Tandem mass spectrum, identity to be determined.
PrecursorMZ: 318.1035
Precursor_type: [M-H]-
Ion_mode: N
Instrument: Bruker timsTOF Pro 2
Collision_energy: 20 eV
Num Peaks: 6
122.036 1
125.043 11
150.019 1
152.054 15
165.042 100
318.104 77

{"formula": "C14H17N5O2S", "smiles": "C1CCCC1c1ncsc1C(=O)Nc1nn(C)cc1C(N)=O"}
